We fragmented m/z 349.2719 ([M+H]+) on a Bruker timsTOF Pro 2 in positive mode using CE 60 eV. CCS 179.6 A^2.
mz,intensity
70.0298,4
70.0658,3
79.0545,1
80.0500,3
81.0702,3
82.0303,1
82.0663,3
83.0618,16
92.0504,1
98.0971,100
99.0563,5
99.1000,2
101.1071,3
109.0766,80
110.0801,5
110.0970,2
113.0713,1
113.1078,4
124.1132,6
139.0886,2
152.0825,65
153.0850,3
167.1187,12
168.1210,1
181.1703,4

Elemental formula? C18H32N6O
Which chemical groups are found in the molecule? tertiary amine; urea; piperidine; piperazine; pyrazole
Enter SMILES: Cc1cnn(CCNC(=O)N2CCC(CN3CCN(C)CC3)CC2)c1
